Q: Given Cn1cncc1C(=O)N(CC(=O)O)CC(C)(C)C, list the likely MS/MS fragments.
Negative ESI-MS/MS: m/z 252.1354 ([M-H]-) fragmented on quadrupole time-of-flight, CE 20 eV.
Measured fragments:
mid (5-30%)	137.0594 [C8H9O2-],190.1351 [C11H16N3-],81.0461 [C4H5N2-],126.0927 [C7H12NO-]
high (30-100%)	208.1459 [C11H18N3O-],252.1361 [C12H18N3O3-]
